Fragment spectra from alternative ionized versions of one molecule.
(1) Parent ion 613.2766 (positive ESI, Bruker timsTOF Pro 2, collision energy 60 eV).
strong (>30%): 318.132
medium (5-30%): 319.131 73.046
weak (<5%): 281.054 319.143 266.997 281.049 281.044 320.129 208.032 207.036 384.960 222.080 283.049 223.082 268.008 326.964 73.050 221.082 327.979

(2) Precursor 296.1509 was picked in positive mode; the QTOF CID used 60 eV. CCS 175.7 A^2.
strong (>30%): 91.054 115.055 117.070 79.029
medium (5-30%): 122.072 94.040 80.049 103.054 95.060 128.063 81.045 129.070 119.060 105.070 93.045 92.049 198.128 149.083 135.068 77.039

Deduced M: 295.1437 from 613.2766 as [2M+Na]+; 295.1436 from 296.1509 as [M+H]+.
Which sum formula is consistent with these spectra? C16H17N5O. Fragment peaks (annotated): from the [2M+Na]+ precursor, 318.132 C16H17N5NaO+. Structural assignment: c1ccc(C2CCN(c3ccc4n[nH]c(=O)n4n3)CC2)cc1. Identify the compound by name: 6-(4-phenylpiperidin-1-yl)-2H,3H-[1,2,4]triazolo[4,3-b]pyridazin-3-one.
